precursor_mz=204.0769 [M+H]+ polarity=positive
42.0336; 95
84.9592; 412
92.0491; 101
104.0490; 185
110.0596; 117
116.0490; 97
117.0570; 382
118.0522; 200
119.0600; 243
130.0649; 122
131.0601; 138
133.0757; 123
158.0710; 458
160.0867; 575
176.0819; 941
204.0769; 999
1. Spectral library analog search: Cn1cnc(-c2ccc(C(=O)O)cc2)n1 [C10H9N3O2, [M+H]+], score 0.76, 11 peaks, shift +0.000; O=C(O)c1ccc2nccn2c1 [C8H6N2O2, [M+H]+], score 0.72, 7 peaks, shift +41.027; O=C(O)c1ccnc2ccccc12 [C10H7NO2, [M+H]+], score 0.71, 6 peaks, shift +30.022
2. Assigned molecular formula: C10H9N3O2
3. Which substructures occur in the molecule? carboxylic acid, pyridine, pyrazole
4. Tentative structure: Cn1cc(-c2cncc(C(=O)O)c2)cn1
5. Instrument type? Orbitrap ID-X
6. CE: NCE 45
